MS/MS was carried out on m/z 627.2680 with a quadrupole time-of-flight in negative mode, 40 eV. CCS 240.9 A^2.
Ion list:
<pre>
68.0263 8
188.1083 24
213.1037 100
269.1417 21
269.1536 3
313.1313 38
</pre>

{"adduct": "[2M-H]-", "formula": "C16H18N4O3", "smiles": "Cc1ccc(C2CC2C(=O)Nc2ncn(CC(=O)O)n2)cc1C"}
